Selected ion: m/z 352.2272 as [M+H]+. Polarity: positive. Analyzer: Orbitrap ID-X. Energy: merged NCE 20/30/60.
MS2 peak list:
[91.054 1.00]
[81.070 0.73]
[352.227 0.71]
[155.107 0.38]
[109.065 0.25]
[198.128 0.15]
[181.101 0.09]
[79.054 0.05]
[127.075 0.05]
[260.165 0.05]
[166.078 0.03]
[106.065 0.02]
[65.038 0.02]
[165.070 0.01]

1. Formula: C23H29NO2
2. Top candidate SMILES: CCOC(=O)C1CCC(N(Cc2ccccc2)Cc2ccccc2)CC1
